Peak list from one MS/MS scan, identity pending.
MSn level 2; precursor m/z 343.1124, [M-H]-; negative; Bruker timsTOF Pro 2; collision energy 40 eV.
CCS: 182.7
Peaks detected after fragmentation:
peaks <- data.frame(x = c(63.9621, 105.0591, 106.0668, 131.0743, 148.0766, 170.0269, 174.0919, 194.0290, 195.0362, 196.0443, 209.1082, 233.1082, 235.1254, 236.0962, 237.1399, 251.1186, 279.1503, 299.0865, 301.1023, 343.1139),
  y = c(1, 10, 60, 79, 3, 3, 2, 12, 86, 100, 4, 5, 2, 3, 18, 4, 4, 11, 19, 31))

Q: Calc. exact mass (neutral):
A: 344.1195
Q: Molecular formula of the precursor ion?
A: C18H19N2O3S-
Q: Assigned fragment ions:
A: 196.0443 C9H10NO2S-; 195.0362 C9H9NO2S-; 131.0743 C9H9N-
Q: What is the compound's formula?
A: C18H20N2O3S
Q: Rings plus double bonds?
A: 10
Q: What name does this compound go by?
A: 1-acetyl-N-(4-methylphenyl)-1,2,3,4-tetrahydroquinoline-7-sulfonamide
Q: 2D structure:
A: CC(=O)N1CCCc2ccc(S(=O)(=O)Nc3ccc(C)cc3)cc21
